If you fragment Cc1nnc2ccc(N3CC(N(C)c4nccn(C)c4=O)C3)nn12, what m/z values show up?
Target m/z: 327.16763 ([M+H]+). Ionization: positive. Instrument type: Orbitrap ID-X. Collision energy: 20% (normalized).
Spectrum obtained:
140.08173   0.03 C6H10N3O+
164.08180   0.74 C8H10N3O+
166.09749   0.04 C8H12N3O+
178.09758   0.12 C9H12N3O+
188.09312   0.46 C9H10N5+
218.10381   0.03
270.11044   0.05
296.12579   0.03 C14H14N7O+
327.16763   1.00 C15H19N8O+
